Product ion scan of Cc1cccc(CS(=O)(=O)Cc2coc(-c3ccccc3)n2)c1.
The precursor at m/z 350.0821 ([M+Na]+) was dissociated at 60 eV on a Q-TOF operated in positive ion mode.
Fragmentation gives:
Tall, above 30% of base peak	103.0552
Medium, 5-30%	77.0391 105.0707 130.0653 132.0575 167.0745
Short, below 5%	155.0884 143.0026 166.0548 108.0798 186.0615 77.0427 79.0554 128.0491
Ion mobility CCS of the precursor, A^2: 180.4
